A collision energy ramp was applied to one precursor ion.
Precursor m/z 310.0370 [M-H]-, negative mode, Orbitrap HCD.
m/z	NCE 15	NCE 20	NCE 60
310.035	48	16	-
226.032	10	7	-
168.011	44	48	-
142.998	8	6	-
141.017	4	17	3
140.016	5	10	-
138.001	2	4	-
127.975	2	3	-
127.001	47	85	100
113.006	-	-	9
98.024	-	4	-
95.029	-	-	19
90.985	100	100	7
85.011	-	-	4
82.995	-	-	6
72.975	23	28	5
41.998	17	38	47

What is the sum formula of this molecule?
C14H14FNO2S2
SMILES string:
O=C(CSc1ccc(F)cc1)NCC(O)c1ccsc1
